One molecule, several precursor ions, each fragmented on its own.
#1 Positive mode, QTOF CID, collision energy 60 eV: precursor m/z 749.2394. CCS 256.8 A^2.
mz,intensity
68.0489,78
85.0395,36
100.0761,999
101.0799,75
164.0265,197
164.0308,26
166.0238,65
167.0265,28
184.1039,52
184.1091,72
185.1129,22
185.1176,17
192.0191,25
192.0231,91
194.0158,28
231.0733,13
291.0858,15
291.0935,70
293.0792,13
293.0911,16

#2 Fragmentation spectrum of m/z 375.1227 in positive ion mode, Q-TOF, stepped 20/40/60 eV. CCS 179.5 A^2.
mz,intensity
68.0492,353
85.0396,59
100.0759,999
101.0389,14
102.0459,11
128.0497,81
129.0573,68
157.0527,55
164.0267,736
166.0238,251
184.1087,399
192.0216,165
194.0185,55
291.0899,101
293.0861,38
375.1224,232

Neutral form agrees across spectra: 374.1161 from 749.2394 as [2M+H]+, 374.1154 from 375.1227 as [M+H]+.
1. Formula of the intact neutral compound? C18H19ClN4O3
2. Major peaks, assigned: from the [M+H]+ precursor, 192.0216 C10H7ClNO+; 184.1087 C8H14N3O2+; 164.0267 C9H7ClN+; 100.0759 C5H10NO+; 68.0492 C4H6N+
3. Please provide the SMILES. COC1CC(c2nnc(C)o2)N(C(=O)Cc2c[nH]c3cc(Cl)ccc23)C1
